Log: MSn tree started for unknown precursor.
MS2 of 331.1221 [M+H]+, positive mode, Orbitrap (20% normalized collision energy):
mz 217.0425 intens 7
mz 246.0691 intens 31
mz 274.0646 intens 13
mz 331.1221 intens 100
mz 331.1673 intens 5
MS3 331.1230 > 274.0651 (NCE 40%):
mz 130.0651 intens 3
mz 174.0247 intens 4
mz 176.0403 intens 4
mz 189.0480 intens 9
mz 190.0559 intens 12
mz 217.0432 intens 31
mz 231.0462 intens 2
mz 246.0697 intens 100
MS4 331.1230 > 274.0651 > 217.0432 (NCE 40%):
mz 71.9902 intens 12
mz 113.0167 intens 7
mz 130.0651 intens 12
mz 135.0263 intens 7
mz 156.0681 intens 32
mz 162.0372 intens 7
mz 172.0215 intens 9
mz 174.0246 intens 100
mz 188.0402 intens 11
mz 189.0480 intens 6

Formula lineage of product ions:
C16H19N4O2S+ -(C3H7N)-> C13H12N3O2S+ -(C2H3NO)-> C11H9N2OS+
Question: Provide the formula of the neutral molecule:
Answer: C16H18N4O2S
Question: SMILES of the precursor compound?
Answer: n1ccn(-c2cccc(C(=O)NCC(=O)NCC=C)c2)c1SC
